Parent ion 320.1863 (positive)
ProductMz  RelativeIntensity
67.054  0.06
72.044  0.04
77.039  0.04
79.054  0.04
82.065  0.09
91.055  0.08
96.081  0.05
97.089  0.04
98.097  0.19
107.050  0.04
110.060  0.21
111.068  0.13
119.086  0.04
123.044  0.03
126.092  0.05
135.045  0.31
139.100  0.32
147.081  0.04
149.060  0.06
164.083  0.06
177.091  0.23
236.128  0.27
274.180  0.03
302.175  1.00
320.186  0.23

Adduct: [M+H]+
Neutral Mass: 319.1784
Formula: C18H25NO4
Precursor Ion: C18H26NO4+
Fragments: 302.175 C18H24NO3+; 139.100 C8H13NO+; 135.045 C8H7O2+
Neutral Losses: H2O (water) to 302.175
Smiles: CN(CC1(CO)CC1)C(=O)COc1cccc2c1OC(C)(C)C2
Instrument: Bruker timsTOF Pro 2
Collision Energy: stepped 20/40/60 eV
Ccs: 176.7
